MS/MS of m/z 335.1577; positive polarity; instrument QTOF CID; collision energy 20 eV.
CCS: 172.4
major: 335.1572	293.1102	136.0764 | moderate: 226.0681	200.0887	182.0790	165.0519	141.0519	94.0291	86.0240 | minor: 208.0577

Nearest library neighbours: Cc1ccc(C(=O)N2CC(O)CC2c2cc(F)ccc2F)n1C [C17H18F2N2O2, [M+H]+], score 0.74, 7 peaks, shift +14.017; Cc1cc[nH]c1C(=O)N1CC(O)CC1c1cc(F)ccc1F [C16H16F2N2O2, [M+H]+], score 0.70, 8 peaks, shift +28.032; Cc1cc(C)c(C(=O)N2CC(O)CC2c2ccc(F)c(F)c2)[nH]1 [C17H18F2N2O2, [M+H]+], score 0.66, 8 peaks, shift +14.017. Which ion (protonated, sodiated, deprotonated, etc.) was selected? [M+H]+. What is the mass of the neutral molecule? 334.1493. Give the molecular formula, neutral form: C18H20F2N2O2. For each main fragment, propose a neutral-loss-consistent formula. 293.1102 C15H15F2N2O2+, 226.0681 C11H10F2NO2+, 200.0887 C10H12F2NO+, 182.0790 C10H10F2N+, 165.0519 C10H7F2+, 141.0519 C8H7F2+, 94.0291 C5H4NO+, 86.0240 C3H4NO2+. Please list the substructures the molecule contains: amide, alcohol, benzene ring, pyrrolidine, aryl fluoride. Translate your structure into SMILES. CC(C)n1cccc1C(=O)N1CC(O)CC1c1cc(F)ccc1F.
